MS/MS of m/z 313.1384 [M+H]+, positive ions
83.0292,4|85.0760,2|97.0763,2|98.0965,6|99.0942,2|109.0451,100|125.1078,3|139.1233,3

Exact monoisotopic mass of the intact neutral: 312.1308
Formulas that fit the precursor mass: C8H21FN8S2 (-1.1 ppm), C15H21FN2O2S (+1.1 ppm), C10H17ClN10 (-4.8 ppm), C10H16N8O4 (+5.4 ppm), C15H16N6O2 (-7.5 ppm); 40 CHNOPSFCl formulas within 10 ppm
Best-fit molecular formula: C15H21FN2O2S
Precursor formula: C15H22FN2O2S+
Tentative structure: C1CC1CN1CCN(S(=O)(=O)Cc2ccccc2F)CC1
Which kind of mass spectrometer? Bruker timsTOF Pro 2
CE: 40 eV
Collision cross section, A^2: 168.4
